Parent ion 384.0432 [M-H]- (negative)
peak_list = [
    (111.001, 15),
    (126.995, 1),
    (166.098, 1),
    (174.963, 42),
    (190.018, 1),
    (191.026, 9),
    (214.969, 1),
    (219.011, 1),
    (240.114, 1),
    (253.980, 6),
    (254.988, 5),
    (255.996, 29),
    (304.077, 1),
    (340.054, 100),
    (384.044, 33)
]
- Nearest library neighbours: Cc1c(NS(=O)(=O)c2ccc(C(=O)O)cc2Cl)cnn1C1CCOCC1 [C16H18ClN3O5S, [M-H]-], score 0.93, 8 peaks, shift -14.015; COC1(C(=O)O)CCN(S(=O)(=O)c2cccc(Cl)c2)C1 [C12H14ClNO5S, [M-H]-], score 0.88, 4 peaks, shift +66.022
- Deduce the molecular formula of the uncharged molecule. C15H16ClN3O5S
- Which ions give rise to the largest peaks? 340.054 C14H15ClN3O3S-; 255.996 C9H7ClN3O2S-; 253.980 C9H5ClN3O2S-; 174.963 C6H4ClO2S-; 111.001 C6H4Cl-
- Losses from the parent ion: CO2 (carbon dioxide) to 340.054
- DBE: 9
- Structure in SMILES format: O=C(O)c1ccc(S(=O)(=O)Nc2ccn(C3CCOCC3)n2)c(Cl)c1
- Instrument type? Bruker timsTOF Pro 2
- Which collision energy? 20/40/60 eV combined
- Collision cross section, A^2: 177.7
